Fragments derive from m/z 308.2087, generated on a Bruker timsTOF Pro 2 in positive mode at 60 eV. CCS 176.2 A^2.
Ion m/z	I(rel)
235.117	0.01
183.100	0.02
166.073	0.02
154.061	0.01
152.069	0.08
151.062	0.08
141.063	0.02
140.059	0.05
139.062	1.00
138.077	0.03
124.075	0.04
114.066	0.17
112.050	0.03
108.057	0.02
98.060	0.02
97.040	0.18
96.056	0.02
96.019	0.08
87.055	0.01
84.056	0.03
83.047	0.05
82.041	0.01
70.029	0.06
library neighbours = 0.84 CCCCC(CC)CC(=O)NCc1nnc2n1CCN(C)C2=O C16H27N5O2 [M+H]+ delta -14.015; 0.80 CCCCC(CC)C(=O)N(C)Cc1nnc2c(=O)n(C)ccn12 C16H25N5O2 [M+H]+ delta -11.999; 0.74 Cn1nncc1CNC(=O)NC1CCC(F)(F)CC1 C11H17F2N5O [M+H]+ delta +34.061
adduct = [M+H]+
candidate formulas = C12H26FN5O3 (-1.8 ppm), C15H25N5O2 (+1.9 ppm), C15H33NOS2 (+3.5 ppm), C14H30ClN3O2 (-4.0 ppm), C13H24F3N5 (+9.9 ppm); 10 CHNOPSFCl formulas within 10 ppm
formula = C15H25N5O2
smiles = CCCCC(CC)C(=O)N(C)Cc1nnc2n1CCNC2=O
name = 2-ethyl-N-methyl-N-({8-oxo-5H,6H,7H,8H-[1,2,4]triazolo[4,3-a]pyrazin-3-yl}methyl)hexanamide
